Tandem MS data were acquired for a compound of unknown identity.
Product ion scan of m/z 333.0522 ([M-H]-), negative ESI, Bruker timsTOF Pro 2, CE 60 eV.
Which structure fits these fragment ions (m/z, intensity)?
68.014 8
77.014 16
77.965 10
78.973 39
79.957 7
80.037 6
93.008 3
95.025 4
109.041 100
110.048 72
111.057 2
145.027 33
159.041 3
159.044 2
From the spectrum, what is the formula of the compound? C13H13F3N2O3S
Compound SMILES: Cc1noc(NS(=O)(=O)Cc2ccccc2C(F)(F)F)c1C
